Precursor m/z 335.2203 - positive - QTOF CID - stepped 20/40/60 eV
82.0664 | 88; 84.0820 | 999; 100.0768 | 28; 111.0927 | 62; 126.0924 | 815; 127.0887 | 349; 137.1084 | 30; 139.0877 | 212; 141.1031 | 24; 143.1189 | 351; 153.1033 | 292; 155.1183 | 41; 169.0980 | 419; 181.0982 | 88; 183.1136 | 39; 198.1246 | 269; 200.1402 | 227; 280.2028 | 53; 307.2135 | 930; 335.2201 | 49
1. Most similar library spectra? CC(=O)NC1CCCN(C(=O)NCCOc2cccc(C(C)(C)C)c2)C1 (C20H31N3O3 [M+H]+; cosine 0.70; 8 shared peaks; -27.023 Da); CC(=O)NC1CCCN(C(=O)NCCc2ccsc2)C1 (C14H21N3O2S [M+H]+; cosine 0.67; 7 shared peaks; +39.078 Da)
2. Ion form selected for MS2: [M+H]+
3. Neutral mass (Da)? 334.2117
4. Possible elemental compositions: C18H32F2OS (-3.5 ppm), C16H26N6O2 (+3.9 ppm), C13H30N6O2S (-6.2 ppm), C13H27F5N4 (-7.7 ppm); 19 CHNOPSFCl formulas within 10 ppm
5. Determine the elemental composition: C16H26N6O2
6. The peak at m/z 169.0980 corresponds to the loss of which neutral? C8H14N4
7. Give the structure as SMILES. CC(=O)NC1CCCN(C(=O)Cn2nnnc2C2CCCCC2)C1
